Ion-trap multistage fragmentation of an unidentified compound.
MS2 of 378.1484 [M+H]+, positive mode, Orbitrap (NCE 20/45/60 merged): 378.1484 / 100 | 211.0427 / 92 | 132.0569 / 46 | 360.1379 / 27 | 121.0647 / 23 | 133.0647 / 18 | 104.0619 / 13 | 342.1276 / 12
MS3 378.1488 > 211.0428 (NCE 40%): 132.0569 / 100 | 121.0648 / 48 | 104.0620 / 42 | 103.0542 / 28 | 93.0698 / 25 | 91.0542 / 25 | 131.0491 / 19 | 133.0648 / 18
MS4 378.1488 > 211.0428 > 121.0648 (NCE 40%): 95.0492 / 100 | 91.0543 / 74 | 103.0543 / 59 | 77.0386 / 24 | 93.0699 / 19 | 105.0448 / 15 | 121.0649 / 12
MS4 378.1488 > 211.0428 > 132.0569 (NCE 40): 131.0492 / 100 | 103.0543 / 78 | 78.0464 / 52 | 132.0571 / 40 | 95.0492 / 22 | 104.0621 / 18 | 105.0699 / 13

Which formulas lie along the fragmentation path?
C18H24N3O4S+ -(C8H13N3O)-> C10H11O3S+ -(CH3O2S)-> C9H8O+
1. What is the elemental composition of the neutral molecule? C18H23N3O4S
2. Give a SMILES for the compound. CCc1ccc(S(C)(=O)=O)cc1C(=O)Nc1cc(C2CCOCC2)[nH]n1
